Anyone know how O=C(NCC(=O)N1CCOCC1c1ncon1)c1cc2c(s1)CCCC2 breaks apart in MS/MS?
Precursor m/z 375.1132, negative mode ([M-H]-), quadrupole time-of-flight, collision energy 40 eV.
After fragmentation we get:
{69.010, 37%}
{83.023, 7%}
{109.012, 4%}
{137.043, 100%}
{220.045, 2%}
{238.053, 42%}
{239.064, 3%}
{287.083, 3%}
